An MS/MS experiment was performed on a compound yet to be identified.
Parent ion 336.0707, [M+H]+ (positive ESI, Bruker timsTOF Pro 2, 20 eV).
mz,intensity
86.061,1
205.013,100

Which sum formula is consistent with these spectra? C16H14FNO4S. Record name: 4-[5-(4-fluorophenyl)thiophene-2-carbonyl]morpholine-3-carboxylic acid. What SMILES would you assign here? O=C(O)C1COCCN1C(=O)c1ccc(-c2ccc(F)cc2)s1.
